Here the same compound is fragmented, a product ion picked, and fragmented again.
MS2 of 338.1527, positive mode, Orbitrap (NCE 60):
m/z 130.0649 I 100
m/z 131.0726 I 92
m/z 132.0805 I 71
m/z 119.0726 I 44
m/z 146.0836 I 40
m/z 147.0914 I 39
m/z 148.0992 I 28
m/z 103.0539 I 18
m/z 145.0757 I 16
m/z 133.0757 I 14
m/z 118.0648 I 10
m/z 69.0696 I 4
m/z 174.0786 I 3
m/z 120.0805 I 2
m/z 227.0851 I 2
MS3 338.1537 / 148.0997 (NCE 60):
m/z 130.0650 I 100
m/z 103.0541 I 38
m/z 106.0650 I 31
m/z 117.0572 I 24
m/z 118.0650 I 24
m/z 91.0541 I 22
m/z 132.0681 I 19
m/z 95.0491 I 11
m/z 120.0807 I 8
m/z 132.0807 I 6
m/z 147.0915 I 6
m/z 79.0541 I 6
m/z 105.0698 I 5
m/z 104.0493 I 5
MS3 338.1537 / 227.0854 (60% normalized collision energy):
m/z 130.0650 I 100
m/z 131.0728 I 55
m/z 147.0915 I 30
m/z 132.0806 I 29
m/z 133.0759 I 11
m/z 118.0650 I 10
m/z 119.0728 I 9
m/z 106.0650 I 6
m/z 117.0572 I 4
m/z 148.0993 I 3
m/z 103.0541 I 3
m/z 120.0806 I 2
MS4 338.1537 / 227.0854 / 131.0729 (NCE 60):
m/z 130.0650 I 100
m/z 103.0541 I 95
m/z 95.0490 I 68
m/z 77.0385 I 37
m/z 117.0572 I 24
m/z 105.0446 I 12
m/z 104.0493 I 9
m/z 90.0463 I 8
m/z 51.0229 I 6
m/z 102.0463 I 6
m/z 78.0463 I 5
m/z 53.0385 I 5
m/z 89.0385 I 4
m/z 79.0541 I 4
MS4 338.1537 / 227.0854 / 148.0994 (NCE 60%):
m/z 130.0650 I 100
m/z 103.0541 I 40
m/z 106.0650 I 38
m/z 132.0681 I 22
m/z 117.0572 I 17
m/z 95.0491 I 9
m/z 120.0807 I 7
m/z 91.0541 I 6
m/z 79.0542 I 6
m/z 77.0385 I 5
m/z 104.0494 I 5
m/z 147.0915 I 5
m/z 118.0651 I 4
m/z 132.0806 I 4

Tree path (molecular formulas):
C16H24N3O3S+, minus C7H12NO3S gives C9H12N2+
C16H24N3O3S+, minus C6H9NO gives C10H15N2O2S+, minus CH6NO2S gives C9H9N+
C16H24N3O3S+, minus C6H9NO gives C10H15N2O2S+, minus CH3O2S gives C9H12N2+
Anyone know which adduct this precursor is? [M+H]+
Neutral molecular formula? C16H23N3O3S
Structure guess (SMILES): C1CCC1CNC(=O)N1CCc2c(cccc2NS(C)(=O)=O)C1
